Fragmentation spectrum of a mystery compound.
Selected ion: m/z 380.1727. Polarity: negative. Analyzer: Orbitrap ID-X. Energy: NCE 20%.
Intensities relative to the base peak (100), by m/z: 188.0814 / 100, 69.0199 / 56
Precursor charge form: [M-H]-
Monoisotopic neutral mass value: 381.1801
Which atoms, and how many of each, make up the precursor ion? C20H22N5O3-
Neutral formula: C20H23N5O3
Index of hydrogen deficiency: 12
List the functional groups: amide, methoxy, benzene ring
Canonical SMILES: COc1ccc(CCNC(=O)C(Cc2ccccc2)n2cnnn2)cc1OC
